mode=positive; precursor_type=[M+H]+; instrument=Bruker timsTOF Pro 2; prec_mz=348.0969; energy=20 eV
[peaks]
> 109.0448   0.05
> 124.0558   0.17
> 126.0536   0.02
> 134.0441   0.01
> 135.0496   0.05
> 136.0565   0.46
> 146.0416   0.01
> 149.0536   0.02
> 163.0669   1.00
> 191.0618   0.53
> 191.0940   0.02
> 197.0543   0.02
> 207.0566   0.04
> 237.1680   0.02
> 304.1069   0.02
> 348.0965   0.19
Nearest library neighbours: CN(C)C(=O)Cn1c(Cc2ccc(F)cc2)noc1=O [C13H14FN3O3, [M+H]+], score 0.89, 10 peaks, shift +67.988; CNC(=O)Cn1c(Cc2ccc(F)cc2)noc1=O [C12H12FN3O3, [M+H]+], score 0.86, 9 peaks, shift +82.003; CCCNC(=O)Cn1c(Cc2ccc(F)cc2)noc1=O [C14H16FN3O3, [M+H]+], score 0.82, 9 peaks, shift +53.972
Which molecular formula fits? C14H13F4N3O3
Structure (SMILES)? FC(F)(F)CN(C)C(=O)Cn1c(Cc2ccc(F)cc2)noc1=O
